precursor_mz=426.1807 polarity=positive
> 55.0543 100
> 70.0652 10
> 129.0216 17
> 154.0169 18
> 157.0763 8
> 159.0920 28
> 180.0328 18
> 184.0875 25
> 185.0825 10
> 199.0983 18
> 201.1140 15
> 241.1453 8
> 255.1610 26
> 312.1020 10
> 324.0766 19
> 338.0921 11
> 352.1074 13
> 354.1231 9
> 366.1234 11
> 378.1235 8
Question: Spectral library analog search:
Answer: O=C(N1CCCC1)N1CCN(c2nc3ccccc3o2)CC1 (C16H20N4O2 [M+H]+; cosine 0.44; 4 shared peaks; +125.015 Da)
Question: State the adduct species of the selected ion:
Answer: [M+H]+
Question: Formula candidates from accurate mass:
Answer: C21H24ClN7O (+0.8 ppm), C17H25FN7O3P (-1.5 ppm), C15H25F6N3O4 (-3.5 ppm); 70 CHNOPSFCl formulas within 5 ppm
Question: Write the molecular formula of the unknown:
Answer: C21H24ClN7O
Question: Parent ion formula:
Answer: C21H25ClN7O+
Question: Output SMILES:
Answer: c1cc(Nc2nccc(-c3cnc(NCC(C)(C)O)nc3CC3CC3)n2)cc(Cl)n1
Question: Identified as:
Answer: Vps34-IN-1
Question: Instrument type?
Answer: Orbitrap ID-X
Question: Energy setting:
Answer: 60% (normalized)
